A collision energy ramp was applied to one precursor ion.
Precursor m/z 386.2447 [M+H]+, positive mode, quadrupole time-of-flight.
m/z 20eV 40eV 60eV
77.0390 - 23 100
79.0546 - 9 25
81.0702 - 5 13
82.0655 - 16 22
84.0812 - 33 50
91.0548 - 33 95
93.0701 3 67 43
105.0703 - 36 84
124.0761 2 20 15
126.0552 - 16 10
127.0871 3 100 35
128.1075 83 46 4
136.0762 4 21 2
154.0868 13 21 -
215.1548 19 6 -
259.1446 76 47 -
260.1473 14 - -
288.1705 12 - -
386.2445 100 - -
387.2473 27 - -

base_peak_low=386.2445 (C22H32N3O3+); base_peak_high=77.0390 (C6H5+)
Fragments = 288.1705 C16H22N3O2+, 259.1446 C15H19N2O2+, 215.1548 C14H19N2+, 154.0868 C8H12NO2+, 136.0762 C8H10NO+, 128.1075 C7H14NO+, 127.0871 C6H11N2O+, 126.0552 C6H8NO2+
Formula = C22H31N3O3
Name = N-[1-(3-phenylpropanoyl)piperidin-4-yl]-1-oxa-7-azaspiro[3.5]nonane-7-carboxamide
Smiles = O=C(CCc1ccccc1)N1CCC(NC(=O)N2CCC3(CCO3)CC2)CC1
